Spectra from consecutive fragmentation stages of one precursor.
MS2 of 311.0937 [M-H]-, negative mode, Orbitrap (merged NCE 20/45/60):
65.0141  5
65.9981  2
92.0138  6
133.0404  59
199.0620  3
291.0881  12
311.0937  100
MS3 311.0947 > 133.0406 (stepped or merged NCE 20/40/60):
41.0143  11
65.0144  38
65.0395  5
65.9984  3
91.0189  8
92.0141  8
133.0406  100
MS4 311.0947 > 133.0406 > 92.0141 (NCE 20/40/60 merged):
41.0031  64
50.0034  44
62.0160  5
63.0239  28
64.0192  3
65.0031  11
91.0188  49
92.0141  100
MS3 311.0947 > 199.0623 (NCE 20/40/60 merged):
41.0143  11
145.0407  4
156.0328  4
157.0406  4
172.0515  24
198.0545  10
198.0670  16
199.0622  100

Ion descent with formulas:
C16H12FN4O2- -(C6H5FO)-> C10H7N4O-
{"formula": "C16H13FN4O2", "smiles": "Oc1cccc(Nc2ncc(F)c(Nc3cccc(O)c3)n2)c1"}
